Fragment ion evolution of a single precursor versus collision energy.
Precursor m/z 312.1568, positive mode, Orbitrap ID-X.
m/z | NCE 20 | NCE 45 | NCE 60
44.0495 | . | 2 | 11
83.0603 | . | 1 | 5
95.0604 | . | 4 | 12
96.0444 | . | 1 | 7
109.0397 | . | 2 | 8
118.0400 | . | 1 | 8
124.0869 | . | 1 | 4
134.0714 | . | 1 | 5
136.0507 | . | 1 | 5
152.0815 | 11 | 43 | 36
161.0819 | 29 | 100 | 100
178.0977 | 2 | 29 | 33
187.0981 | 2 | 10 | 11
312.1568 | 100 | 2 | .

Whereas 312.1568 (C15H18N7O+) is the most intense fragment under gentle conditions, 161.0819 (C8H9N4+) prevails under harsh ones.
ADDUCT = [M+H]+
FRAGMENTS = 187.0981 C10H11N4+, 178.0977 C9H12N3O+, 161.0819 C8H9N4+, 152.0815 C7H10N3O+, 44.0495 C2H6N+
FORMULA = C15H17N7O
SMILES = c1cnc(N2CCN(c3ncnc4[nH]ccc34)CC2)nc1OC
